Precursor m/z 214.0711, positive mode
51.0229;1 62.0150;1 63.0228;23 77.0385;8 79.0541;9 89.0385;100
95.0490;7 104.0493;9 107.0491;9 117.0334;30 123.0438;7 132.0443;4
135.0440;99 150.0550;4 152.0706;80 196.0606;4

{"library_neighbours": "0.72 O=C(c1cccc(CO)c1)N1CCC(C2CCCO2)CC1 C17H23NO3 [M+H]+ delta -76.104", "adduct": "[M+H]+", "formula": "C9H11NO5", "fragments": "152.0706 C8H10NO2+; 135.0440 C8H7O2+; 117.0334 C8H5O+; 107.0491 C7H7O+; 104.0493 C7H6N+; 89.0385 C7H5+; 79.0541 C6H7+; 63.0228 C5H3+", "diagnostic_ions": "77.0385 = phenyl", "class": "Organic acids and derivatives > Carboxylic acids and derivatives > Amino acids, peptides, and analogues", "smiles": "NC(C(=O)O)C(O)c1ccc(O)c(O)c1", "name": "droxidopa", "instrument": "Orbitrap ID-X, MSn scans merged into one pseudo-MS2", "collision_energy": "merged NCE 15/20/40/60"}
